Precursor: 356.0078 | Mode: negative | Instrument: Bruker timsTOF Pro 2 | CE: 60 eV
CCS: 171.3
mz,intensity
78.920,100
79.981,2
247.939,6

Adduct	[M-H]-
Formula	C13H16BrN3O2S
Smiles	Cc1cc(Br)cc(S(=O)(=O)NCc2cnn(C)c2C)c1
